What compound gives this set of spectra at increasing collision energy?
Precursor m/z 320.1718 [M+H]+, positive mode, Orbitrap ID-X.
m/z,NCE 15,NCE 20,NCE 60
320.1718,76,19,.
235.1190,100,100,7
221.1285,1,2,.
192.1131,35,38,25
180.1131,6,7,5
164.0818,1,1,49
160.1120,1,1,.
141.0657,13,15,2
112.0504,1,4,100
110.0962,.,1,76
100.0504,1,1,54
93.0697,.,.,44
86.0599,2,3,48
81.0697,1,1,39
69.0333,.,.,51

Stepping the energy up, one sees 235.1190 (C11H15N4O2+) lose its lead to 112.0504 (C4H6N3O+).
{"fragments": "235.1190 C11H15N4O2+, 192.1131 C10H14N3O+, 164.0818 C8H10N3O+, 141.0657 C6H9N2O2+, 112.0504 C4H6N3O+, 110.0962 C7H12N+, 100.0504 C3H6N3O+, 93.0697 C7H9+", "formula": "C15H21N5O3", "smiles": "Cn1c(C2C(C3CC3)CCN2C(=O)N2CCCC2=O)n[nH]c1=O"}
